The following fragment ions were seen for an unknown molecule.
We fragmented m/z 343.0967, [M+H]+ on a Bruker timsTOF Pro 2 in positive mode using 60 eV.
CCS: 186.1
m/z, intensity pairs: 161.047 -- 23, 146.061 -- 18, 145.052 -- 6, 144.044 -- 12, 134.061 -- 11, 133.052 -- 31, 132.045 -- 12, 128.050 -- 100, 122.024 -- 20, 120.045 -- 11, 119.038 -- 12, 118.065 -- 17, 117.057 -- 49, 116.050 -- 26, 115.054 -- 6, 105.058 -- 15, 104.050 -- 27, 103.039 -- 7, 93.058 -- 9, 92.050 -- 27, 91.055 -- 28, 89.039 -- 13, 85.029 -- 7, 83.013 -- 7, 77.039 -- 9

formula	C14H18N2O6S
groups	carboxylic acid, amide, methoxy, sulfonamide, benzene ring
smiles	COC(C)(C(=O)O)C(=O)Nc1cccc(S(=O)(=O)NC2CC2)c1
name	2-{[3-(cyclopropylsulfamoyl)phenyl]carbamoyl}-2-methoxy-2-methylacetic acid
